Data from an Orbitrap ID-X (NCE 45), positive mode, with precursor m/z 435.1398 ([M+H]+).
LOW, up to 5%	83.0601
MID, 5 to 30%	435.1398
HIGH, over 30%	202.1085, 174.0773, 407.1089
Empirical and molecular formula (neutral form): C19H20F2N6O2S. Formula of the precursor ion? C19H21F2N6O2S+. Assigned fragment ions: 407.1089 C17H17F2N6O2S+, 202.1085 C10H12N5+, 174.0773 C8H8N5+, 83.0601 C4H7N2+. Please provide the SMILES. CN(C1CN(c2ccc3nnc(C4CCC4)n3n2)C1)S(=O)(=O)c1cc(F)cc(F)c1.
